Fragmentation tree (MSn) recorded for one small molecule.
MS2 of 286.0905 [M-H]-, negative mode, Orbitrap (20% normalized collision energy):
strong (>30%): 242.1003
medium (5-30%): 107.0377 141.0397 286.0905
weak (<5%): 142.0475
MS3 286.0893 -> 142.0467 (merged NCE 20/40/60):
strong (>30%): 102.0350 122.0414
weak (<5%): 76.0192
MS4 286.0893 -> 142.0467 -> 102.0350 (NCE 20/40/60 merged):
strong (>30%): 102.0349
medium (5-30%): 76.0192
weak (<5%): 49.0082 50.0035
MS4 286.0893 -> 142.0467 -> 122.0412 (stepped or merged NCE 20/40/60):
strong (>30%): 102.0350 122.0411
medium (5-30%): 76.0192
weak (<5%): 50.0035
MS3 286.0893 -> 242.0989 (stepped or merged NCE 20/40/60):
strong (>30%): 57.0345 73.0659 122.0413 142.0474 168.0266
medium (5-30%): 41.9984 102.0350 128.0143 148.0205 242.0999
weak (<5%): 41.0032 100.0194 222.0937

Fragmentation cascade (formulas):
C13H14F2NO4- -(C6H8O4)-> C7H6F2N- -(F2H2)-> C7H4N-
C13H14F2NO4- -(C6H8O4)-> C7H6F2N- -(FH)-> C7H5FN-
C13H14F2NO4- -(CO2)-> C12H14F2NO2-
Q: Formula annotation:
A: C13H15F2NO4
Q: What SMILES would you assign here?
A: CC(C)(C)OC(=O)Nc1ccc(C(F)(F)C(=O)O)cc1
